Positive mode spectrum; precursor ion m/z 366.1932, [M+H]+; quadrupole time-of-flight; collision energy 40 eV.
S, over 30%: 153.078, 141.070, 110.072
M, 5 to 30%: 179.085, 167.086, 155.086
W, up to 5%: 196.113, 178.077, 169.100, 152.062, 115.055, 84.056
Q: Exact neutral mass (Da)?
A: 365.1852
Q: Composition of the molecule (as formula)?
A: C20H23N5O2
Q: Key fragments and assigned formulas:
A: 167.086 C13H11+; 155.086 C12H11+; 153.078 C6H9N4O+; 141.070 C11H9+; 110.072 C5H8N3+
Q: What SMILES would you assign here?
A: CC(NC(=O)N1CC(OCc2cccc3ccccc23)C1)c1nncn1C
